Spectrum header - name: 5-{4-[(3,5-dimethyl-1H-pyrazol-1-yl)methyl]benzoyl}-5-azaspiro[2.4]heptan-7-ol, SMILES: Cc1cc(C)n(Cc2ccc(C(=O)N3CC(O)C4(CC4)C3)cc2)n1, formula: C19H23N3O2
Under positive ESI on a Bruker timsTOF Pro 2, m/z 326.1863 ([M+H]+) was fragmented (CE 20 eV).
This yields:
* m/z 326.1871, y 100
* m/z 308.1765, y 11
* m/z 230.1183, y 88
* m/z 213.1035, y 14
* m/z 212.1074, y 10
* m/z 202.1234, y 12
* m/z 112.0762, y 7
* m/z 91.0547, y 7
